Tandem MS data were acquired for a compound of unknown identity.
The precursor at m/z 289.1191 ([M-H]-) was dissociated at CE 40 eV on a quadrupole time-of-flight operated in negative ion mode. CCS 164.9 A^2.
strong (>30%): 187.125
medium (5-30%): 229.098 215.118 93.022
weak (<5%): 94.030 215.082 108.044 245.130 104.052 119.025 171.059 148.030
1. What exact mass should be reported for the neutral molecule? 290.1267
2. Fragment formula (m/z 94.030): C5H4NO-
3. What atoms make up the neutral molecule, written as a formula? C15H18N2O4
4. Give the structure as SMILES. COc1ccnc(C(=O)N2CCC3(CC2)CC3C(=O)O)c1
